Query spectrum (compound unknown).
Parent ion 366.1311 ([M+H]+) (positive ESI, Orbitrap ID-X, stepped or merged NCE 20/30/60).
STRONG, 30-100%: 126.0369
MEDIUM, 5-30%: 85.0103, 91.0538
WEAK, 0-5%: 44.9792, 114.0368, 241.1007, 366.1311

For [M+H]+ the neutral molecule weighs 366.1311 - 1.0073 = 365.1238.
Formula: C17H23N3O2S2, +1.8 ppm, RDBE 8 (one of 48 candidates at 5 ppm).
Which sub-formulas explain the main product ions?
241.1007 C11H17N2O2S+, loss of C6H7NS
126.0369 C6H8NS+, loss of C11H16N2O2S
114.0368 C5H8NS+, loss of C12H16N2O2S
91.0538 C7H7+, loss of C10H17N3O2S2; benzyl/tropylium
44.9792 CHS+, loss of C16H23N3O2S
We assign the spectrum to N-[(2,4-dimethyl-1,3-thiazol-5-yl)methyl]-N-methyl-1-phenylmethanesulfonylazetidin-3-amine, formula C17H23N3O2S2, SMILES Cc1nc(C)c(CN(C)C2CN(S(=O)(=O)Cc3ccccc3)C2)s1.
